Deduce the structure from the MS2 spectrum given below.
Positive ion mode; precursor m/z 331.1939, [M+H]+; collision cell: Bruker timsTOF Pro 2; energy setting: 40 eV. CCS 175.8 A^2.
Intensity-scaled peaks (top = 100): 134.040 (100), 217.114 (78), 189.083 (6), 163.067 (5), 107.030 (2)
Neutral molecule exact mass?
330.1856
Ion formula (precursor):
C18H24FN4O+
What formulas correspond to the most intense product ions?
217.114 C13H14FN2+; 189.083 C11H10FN2+; 163.067 C9H8FN2+; 134.040 C8H5FN+
Determine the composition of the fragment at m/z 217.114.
C13H14FN2+
Single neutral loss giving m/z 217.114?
C5H10N2O
Based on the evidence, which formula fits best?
C18H23FN4O
Rings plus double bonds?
9
Functional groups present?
amide; tertiary amine; nitrile; benzene ring; piperidine; pyrrolidine; aryl fluoride
Structure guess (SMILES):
C1CN(Cc2ccc(C#N)cc2F)CCC1N1CCCC1C(N)=O
